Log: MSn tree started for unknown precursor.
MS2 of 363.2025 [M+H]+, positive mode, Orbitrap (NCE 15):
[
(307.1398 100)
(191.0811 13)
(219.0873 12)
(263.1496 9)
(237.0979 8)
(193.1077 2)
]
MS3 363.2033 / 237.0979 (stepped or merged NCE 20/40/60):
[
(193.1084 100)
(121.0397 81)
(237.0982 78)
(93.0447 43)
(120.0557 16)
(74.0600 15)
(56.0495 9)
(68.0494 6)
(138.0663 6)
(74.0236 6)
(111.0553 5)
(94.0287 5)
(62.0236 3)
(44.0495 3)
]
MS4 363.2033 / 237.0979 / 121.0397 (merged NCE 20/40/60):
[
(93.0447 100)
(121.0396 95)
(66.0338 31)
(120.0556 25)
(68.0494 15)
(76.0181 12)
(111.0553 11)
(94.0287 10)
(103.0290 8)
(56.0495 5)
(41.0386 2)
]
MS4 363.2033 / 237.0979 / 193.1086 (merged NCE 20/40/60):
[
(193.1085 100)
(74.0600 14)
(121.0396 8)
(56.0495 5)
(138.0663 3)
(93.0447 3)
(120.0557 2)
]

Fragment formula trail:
C18H27N4O4+, minus C8H14O gives C10H13N4O3+, minus C4H8N2O2 gives C6H5N2O+
C18H27N4O4+, minus C8H14O gives C10H13N4O3+, minus CO2 gives C9H13N4O+
Question: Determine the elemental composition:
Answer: C18H26N4O4
Question: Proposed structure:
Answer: C1C(NC(=O)c2cccnc2NC(=O)C(C)C)CN1C(=O)OC(C)(C)C
Question: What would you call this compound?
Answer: tert-butyl 3-[2-(2-methylpropanamido)pyridine-3-amido]azetidine-1-carboxylate
